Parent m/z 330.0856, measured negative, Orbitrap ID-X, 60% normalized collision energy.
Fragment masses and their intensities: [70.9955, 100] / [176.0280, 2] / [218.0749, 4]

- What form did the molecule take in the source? [M-H]-
- Molecular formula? C15H17N5S2
- Functional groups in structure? thiophene, pyrimidine
- Write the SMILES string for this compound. Cc1nnsc1CNc1ncnc2sc3c(c12)CCC(C)C3
